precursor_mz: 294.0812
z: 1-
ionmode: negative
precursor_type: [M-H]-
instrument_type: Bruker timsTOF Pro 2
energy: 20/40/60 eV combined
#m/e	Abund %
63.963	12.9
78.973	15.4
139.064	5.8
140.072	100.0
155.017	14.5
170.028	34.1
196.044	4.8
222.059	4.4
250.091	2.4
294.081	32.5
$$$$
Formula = C14H17NO4S
Smiles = O=C(O)C1CC1C1CC1NS(=O)(=O)Cc1ccccc1
